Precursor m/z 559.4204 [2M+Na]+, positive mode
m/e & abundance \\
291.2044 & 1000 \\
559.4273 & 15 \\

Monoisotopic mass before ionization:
268.2151
Determine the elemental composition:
C15H28N2O2
MS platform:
Bruker timsTOF Pro 2
Collision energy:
20 eV
CCS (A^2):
242.7
